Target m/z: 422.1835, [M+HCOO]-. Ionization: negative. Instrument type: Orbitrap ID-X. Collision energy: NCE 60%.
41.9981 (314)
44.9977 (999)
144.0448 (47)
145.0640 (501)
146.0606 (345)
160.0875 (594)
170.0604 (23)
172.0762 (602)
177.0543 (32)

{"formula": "C21H23N5O2", "fragments": "172.0762 C11H10NO-; 160.0875 C9H10N3-; 146.0606 C9H8NO-; 145.0640 C8H7N3-; 144.0448 C9H6NO-; 41.9981 CNO-", "rdbe": "13", "groups": "amide; lactam; benzene ring; pyridine; pyrazole", "smiles": "Cc1nc2c(cc1C(=O)NC(C)c1ccc3c(c1)CCC(=O)N3)c(C)nn2C"}
